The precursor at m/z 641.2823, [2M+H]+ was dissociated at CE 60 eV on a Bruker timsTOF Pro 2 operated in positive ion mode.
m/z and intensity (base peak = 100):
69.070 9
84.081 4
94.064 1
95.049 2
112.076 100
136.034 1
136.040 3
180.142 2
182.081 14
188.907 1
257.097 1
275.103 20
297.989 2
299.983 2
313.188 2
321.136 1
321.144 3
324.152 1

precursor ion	C32H41N4O10+
fragments	275.103 C14H15N2O4+; 182.081 C9H12NO3+; 112.076 C6H10NO+; 84.081 C5H10N+; 69.070 C5H9+
formula	C16H20N2O5
smiles	CCOC(=O)c1cc(NC(=O)C2CCCCC(=O)N2)ccc1O
